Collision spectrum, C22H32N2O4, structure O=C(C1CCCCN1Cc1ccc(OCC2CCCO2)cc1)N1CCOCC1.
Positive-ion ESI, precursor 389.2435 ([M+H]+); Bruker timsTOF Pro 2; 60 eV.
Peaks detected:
High (>30%): [107.0494 [C7H7O+] 85.0649 [C5H9O+]]
Mid (5-30%): [67.0545 [C5H7+] 77.0388 [C6H5+]]
Low (<5%): [79.0548 [C6H7+]]
